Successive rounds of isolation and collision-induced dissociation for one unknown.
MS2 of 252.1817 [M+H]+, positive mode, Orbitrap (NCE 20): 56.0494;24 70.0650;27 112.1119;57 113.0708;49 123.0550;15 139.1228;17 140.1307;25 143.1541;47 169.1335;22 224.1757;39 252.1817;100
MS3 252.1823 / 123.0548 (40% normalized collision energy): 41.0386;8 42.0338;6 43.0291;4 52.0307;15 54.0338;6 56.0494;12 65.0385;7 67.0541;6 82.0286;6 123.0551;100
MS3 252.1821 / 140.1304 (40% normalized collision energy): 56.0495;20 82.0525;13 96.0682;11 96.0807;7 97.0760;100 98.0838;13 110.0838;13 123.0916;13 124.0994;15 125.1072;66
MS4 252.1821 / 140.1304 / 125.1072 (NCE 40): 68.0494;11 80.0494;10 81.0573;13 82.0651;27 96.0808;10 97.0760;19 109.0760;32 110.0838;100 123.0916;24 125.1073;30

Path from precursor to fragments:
C12H22N5O+, minus C6H15N3 gives C6H7N2O+
C12H22N5O+, minus C4H6N3O gives C8H16N2+, minus CH3 gives C7H13N2+
formula	C12H21N5O
smiles	CC(C)C1CN(C)CCN1C(=O)c1cnnn1C
